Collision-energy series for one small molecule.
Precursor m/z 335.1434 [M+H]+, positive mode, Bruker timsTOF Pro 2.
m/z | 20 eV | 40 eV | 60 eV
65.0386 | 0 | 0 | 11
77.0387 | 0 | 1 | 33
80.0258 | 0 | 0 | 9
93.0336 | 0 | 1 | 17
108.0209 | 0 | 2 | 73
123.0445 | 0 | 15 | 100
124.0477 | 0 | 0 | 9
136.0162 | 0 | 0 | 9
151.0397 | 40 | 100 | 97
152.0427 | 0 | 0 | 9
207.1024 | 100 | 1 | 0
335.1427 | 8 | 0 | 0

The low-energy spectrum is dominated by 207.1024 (C12H15O3+), the high-energy spectrum by 123.0445 (C7H7O2+).
Q: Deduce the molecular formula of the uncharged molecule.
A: C17H22N2O3S
Q: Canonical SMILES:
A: COc1cc(C(=O)NCc2nc(C)cs2)ccc1OCC(C)C
Q: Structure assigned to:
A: 3-methoxy-N-[(4-methyl-1,3-thiazol-2-yl)methyl]-4-(2-methylpropoxy)benzamide
